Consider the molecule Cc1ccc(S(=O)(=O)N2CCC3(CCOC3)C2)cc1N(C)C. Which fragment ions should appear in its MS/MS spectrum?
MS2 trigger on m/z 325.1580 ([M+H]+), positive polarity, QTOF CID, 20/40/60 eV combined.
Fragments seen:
strong (>30%): 106.0660 [C7H8N+] 325.1585 [C16H25N2O3S+]
medium (5-30%): 91.0550 [C7H7+] 120.0816 [C8H10N+] 121.0893 [C8H11N+] 126.0923 [C7H12NO+] 134.0974 [C9H12N+] 135.1049 [C9H13N+]
weak (<5%): 77.0390 [C6H5+] 93.0706 [C7H9+] 97.0655 [C6H9O+] 104.0627 [C8H8+] 118.0659 [C8H8N+] 119.0736 [C8H9N+]
Collision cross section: 177.0
